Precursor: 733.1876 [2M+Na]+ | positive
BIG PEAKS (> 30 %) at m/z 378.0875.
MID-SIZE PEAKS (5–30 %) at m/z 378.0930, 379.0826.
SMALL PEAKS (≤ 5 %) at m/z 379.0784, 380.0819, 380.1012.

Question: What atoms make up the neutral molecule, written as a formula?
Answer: C18H17N3O3S
Question: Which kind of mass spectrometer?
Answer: Bruker timsTOF Pro 2
Question: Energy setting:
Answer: 20 eV
Question: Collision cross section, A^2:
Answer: 265.6
